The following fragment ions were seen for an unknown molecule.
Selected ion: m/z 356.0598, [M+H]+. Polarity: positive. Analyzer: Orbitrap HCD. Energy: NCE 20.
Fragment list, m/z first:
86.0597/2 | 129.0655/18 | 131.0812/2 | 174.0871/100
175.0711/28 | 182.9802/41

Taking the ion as [M+H]+, the neutral mass is 356.0598 - 1.0073 = 355.0525 Da.
Elemental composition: C14H18BrN3O3, -1.8 ppm, RDBE 7.
Main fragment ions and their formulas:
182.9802 C8H8Br+, loss of C6H11N3O3
174.0871 C6H12N3O3+, loss of C8H7Br
129.0655 C5H9N2O2+, loss of C9H10BrNO
Proposed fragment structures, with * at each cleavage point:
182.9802 *C(C)c1ccc(Br)cc1
174.0871 *NC(=O)N1CCOC(C(N)=O)C1
129.0655 *N1CCOC(C(N)=O)C1
Taken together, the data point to CC(NC(=O)N1CCOC(C(N)=O)C1)c1ccc(Br)cc1 (C14H18BrN3O3).
